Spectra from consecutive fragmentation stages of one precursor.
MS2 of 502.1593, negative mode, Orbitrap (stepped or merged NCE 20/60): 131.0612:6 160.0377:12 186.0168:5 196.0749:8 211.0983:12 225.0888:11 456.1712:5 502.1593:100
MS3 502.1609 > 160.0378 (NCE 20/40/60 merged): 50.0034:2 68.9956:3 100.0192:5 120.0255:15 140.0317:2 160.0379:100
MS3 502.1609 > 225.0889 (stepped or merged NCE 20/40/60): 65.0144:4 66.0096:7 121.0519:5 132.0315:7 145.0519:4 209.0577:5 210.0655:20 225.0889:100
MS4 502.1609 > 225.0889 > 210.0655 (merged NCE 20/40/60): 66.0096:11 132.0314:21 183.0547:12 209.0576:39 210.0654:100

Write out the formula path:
C26H19F3N7O- -(C15H10F3NO)-> C11H9N6- -(CH3)-> C10H6N6-
ADDUCT	[M-H]-
FORMULA	C26H20F3N7O
NAME	NVP-BHG712 isomer
SMILES	Cc1ccc(C(=O)Nc2cccc(C(F)(F)F)c2)cc1Nc1nc(-c2cccnc2)nc2nn(C)cc12
